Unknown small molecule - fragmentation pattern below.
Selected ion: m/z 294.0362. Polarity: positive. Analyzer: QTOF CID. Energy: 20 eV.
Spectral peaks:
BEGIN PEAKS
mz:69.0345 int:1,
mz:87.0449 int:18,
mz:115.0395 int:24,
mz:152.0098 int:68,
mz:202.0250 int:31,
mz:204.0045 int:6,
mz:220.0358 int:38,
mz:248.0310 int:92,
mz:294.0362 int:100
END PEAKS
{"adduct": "[M+H]+", "neutral_losses": "CH2O2 (formic acid (or H2O + CO)) to 248.0310", "formula": "C9H9F2N3O4S", "smiles": "s1c(NC(=O)C2CCC(C(=O)O)O2)nnc1C(F)F"}
